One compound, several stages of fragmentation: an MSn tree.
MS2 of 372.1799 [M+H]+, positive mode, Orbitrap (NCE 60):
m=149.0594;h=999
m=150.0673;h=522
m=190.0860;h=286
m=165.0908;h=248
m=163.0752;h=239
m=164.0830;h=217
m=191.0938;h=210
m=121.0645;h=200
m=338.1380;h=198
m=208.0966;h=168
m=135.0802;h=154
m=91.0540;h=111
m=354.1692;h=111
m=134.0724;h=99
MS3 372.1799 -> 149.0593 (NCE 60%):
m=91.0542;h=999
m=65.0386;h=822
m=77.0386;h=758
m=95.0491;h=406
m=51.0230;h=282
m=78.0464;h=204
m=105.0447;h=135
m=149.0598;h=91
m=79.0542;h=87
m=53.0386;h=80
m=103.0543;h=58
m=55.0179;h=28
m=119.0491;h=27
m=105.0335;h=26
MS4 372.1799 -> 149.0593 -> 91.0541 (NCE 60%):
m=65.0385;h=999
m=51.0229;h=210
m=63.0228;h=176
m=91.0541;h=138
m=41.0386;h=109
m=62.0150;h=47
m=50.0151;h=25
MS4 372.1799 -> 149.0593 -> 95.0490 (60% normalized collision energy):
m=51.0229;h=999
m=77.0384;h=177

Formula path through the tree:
C21H26NO5+ -(C12H17NO3)-> C9H9O2+ -(C2H2O2)-> C7H7+
C21H26NO5+ -(C12H17NO3)-> C9H9O2+ -(C3H2O)-> C6H7O+
1. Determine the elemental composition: C21H25NO5
2. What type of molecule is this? Alkaloids and derivatives > Protoberberine alkaloids and derivatives
3. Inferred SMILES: COc1cc2c(cc1OC)C1Cc3ccc(OC)c(OC)c3C[N+]1([O-])CC2
4. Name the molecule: Corynoxidine
5. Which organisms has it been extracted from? Stephania rotunda, Stephania glabra, Berberis nummularia and 3 more
